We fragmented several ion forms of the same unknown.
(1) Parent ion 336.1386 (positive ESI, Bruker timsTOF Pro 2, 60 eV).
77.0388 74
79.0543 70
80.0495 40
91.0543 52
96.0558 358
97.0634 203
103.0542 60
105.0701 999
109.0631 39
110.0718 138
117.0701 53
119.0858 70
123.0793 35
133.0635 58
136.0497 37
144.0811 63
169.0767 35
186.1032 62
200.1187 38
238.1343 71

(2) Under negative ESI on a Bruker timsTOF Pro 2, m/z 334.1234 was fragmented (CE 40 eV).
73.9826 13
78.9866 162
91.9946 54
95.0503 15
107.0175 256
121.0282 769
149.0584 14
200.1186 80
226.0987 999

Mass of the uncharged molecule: 335.1313 from 336.1386 as [M+H]+; 335.1307 from 334.1234 as [M-H]-.
Candidate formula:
C16H21N3O3S
Assign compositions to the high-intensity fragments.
from the [M+H]+ precursor, 238.1343 C15H16N3+, 110.0718 C5H8N3+, 105.0701 C8H9+, 96.0558 C4H6N3+, 77.0388 C6H5+
What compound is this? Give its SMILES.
Cc1ccccc1CCc1cc(NC(=O)C(C)S(C)(=O)=O)[nH]n1
